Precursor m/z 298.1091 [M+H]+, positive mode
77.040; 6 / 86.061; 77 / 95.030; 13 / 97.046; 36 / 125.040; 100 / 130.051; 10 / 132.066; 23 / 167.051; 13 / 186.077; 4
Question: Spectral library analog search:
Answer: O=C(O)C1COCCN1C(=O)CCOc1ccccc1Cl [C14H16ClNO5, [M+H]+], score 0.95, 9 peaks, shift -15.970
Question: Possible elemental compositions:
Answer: C11H17F2NO6 (-1.9 ppm), C14H16FNO5 (+1.9 ppm), C10H15N7O2S (+3.5 ppm), C7H14ClF2N9 (-3.5 ppm); 30 CHNOPSFCl formulas within 10 ppm
Question: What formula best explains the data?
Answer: C14H16FNO5
Question: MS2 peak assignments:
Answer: 132.066 C5H10NO3+; 125.040 C7H6FO+; 97.046 C6H6F+; 95.030 C6H4F+; 86.061 C4H8NO+
Question: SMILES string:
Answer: O=C(O)C1COCCN1C(=O)CCOc1ccccc1F
Question: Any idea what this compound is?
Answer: 4-[3-(2-fluorophenoxy)propanoyl]morpholine-3-carboxylic acid
Question: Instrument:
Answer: Bruker timsTOF Pro 2
Question: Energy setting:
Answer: 40 eV
Question: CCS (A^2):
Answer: 165.1
